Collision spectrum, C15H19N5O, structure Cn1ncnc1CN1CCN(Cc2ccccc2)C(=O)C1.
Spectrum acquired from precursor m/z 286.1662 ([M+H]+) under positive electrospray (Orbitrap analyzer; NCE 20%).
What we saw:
peakList <- data.frame(mz = c(91.054, 134.096, 139.098, 153.113, 174.103, 175.123, 194.104, 203.118, 258.171, 286.166),
  ab = c(0.10, 0.05, 0.03, 0.02, 0.04, 0.34, 0.02, 1.00, 0.32, 0.35))
